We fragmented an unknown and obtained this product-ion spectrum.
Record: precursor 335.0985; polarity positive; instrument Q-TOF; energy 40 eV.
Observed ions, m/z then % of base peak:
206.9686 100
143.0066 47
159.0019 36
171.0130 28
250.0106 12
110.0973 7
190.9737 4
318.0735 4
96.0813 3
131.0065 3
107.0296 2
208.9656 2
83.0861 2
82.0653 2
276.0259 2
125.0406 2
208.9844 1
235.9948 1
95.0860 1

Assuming [M+H]+, subtracting the adduct gives 335.0985 - 1.0073 = 334.0912 Da for the neutral.
How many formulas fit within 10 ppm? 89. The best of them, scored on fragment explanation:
C12H16F2N4O3S +0.3 ppm, 99%
C13H20FN2O3PS -1.2 ppm, 99%
C11H18ClF3N2O4 +1.5 ppm, 98%
C14H20ClFN2O2S -1.7 ppm, 99%
C11H15FN4O7 -3.8 ppm, 98%
Although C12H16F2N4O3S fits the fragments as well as C14H20ClFN2O2S does, the formula is C14H20ClFN2O2S (-1.7 ppm, RDBE 5).
Which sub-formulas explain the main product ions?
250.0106 C9H10ClFNO2S+, loss of C5H11N
206.9686 C7H5ClFO2S+, loss of C7H16N2
190.9737 C7H5ClFOS+, loss of C7H16N2O
143.0066 C7H5ClF+, loss of C7H16N2O2S
110.0973 C7H12N+, loss of C7H9ClFNO2S
Spectrum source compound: Cc1cc(S(=O)(=O)N2CCCC(C(C)N)C2)c(Cl)cc1F, C14H20ClFN2O2S.
